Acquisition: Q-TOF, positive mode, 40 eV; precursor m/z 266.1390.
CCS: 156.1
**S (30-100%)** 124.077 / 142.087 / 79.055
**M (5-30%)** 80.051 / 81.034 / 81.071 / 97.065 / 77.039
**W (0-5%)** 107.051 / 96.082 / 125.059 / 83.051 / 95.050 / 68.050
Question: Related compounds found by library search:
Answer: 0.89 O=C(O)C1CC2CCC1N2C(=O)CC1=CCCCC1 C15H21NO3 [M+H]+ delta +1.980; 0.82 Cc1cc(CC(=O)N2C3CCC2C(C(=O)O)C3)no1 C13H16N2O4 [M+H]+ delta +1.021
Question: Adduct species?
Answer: [M+H]+
Question: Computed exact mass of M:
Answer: 265.1314
Question: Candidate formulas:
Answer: C14H19NO4 (+1.2 ppm), C11H20FNO5 (-3.1 ppm), C7H16F5N5 (-3.3 ppm), C7H16FN7O3 (+7.0 ppm); 12 CHNOPSFCl formulas within 10 ppm
Question: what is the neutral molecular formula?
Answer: C14H19NO4
Question: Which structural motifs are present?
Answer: carboxylic acid, amide, pyrrolidine
Question: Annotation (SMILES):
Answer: C(=O)(C1CC2CCC1O2)N1C2CCC1C(C(=O)O)C2
